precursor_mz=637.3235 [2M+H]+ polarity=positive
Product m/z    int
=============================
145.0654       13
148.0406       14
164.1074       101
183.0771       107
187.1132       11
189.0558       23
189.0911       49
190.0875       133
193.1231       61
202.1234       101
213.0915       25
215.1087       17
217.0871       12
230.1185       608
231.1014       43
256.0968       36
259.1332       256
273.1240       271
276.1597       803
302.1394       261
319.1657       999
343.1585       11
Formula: C17H22N2O4
Fragments: 319.1657 C17H23N2O4+; 302.1394 C17H20NO4+; 276.1597 C16H22NO3+; 273.1240 C15H17N2O3+; 230.1185 C14H16NO2+
Smiles: c1cc(C2NC(=O)NC(C)=C2C(=O)OCC)ccc1OCCC
Instrument: Bruker timsTOF Pro 2
Collision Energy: 40 eV
Ccs: 263.8
